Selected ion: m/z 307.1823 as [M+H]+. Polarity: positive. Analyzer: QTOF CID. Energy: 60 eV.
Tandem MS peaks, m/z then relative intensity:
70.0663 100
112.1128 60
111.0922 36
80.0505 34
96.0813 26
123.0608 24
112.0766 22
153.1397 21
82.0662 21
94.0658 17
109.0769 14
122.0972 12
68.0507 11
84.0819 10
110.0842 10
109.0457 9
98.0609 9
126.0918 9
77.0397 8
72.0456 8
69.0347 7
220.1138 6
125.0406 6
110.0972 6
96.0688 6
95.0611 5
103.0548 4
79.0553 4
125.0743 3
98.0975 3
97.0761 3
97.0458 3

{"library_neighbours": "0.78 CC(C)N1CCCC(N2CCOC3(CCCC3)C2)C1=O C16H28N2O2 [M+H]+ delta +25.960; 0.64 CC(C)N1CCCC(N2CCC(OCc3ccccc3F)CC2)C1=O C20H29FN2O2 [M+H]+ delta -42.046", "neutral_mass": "306.1744", "candidate_formulas": "C17H23FN2O2 (+2.2 ppm), C17H26N2OS (-5.1 ppm), C12H23F5N2O (+6.4 ppm); 17 CHNOPSFCl formulas within 10 ppm", "formula": "C17H23FN2O2", "fragments": "112.1128 C7H14N+, 111.0922 C6H11N2+, 70.0663 C4H8N+", "smiles": "CC(C)N1CCCC(N2CCOc3cccc(F)c3C2)C1=O", "name": "3-(6-fluoro-2,3,4,5-tetrahydro-1,4-benzoxazepin-4-yl)-1-(propan-2-yl)piperidin-2-one"}
